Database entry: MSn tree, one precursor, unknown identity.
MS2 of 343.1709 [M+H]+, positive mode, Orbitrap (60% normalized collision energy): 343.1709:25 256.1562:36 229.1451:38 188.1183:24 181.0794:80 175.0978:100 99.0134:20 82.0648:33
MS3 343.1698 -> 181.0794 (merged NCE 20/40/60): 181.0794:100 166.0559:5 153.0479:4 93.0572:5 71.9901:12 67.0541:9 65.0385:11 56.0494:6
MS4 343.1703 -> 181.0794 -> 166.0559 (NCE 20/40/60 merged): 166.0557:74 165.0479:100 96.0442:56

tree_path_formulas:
C17H23N6S+ -(C8H10N4)-> C9H13N2S+ -(CH3)-> C8H10N2S+
{"formula": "C17H22N6S", "name": "1-{2,5-dimethylpyrazolo[1,5-a]pyrimidin-7-yl}-4-(5-ethyl-1,3,4-thiadiazol-2-yl)piperidine", "smiles": "n1nc(CC)sc1C1CCN(c2cc(C)nc3cc(C)nn23)CC1"}
